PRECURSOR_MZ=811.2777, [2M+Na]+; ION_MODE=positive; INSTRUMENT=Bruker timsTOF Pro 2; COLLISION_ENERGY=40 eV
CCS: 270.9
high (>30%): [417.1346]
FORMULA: C21H19FN4O3
RDBE: 14
